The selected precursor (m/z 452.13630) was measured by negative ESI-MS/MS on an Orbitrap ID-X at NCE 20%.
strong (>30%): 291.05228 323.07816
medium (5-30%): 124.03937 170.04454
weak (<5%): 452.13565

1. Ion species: [M-H]-
2. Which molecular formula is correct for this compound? C24H24ClN3O4
3. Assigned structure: COC(=O)C(Cc1c[nH]c2ccccc12)NC(=O)C1CC(=O)N(Cc2ccc(Cl)cc2)C1
